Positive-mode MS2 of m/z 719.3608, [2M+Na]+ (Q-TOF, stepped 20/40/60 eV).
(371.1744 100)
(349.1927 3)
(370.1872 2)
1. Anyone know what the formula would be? C19H25FN2O3
2. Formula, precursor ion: C38H50F2N4NaO6+
3. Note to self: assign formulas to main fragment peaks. 371.1744 C19H25FN2NaO3+
